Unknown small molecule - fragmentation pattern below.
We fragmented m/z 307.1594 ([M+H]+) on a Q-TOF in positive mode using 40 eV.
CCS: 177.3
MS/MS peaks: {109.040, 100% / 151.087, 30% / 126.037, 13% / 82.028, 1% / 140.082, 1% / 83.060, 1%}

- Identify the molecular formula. C15H22N4OS
- Deduced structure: Cc1cnc(CCN(C)C(=O)c2cn(C(C)C)nc2C)s1
